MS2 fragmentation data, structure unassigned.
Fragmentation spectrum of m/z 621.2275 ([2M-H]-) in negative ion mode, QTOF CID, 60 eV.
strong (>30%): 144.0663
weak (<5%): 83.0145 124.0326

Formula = C15H18FNO5
Groups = carboxylic acid, amide, methoxy, benzene ring, morpholine, aryl fluoride
Smiles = O=C(O)CC1COCCN1C(=O)Cc1cc(F)ccc1OC
